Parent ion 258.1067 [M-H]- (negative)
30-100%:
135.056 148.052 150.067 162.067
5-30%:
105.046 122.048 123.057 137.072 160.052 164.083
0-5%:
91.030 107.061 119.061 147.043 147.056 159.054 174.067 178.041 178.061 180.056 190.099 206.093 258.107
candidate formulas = C11H15F2N3O2 (+2.9 ppm), C10H20ClF2NO2 (-4.2 ppm), C13H22ClNS (-8.4 ppm); 13 CHNOPSFCl formulas within 10 ppm
formula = C11H15F2N3O2
fragments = 164.083 C8H10N3O-, 162.067 C8H8N3O-, 150.067 C7H8N3O-, 148.052 C7H6N3O-, 135.056 C7H7N2O-
smiles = Cc1nc(O)c2c(n1)CN(CC(C)(O)C(F)F)C2
instrument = Bruker timsTOF Pro 2
collision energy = 40 eV
ccs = 157.5
